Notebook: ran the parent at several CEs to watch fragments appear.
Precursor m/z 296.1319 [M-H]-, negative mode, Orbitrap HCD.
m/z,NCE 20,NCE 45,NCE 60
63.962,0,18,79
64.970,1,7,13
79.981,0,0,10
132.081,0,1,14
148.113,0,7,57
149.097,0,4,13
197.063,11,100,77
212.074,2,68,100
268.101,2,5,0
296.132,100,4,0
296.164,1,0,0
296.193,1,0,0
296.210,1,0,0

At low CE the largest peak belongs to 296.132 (C15H22NO3S-); by high CE, 212.074 (C10H14NO2S-) is largest.
{"formula": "C15H23NO3S", "smiles": "CC(C)(C)c1ccc(S(=O)(=O)NCC2(O)CCC2)cc1"}
